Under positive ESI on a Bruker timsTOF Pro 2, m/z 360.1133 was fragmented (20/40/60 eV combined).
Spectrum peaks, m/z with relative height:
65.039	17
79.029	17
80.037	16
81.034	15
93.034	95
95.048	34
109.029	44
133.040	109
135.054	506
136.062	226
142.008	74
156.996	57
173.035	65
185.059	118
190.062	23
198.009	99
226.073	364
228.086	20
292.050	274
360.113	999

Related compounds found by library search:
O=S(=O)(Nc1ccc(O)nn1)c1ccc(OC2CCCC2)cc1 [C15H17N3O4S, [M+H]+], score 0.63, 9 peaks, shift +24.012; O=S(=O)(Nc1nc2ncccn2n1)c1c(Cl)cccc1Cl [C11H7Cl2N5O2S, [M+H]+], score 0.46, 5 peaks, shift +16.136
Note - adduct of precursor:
[M+H]+
Exact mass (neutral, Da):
359.1052
Which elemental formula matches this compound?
C16H17N5O3S
Formula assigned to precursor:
C16H18N5O3S+
Which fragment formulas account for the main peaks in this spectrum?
292.050 C11H10N5O3S+; 198.009 C5H4N5O2S+; 136.062 C5H6N5+
SMILES:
O=S(=O)(Nc1nc2ncccn2n1)c1ccc(OC2CCCC2)cc1
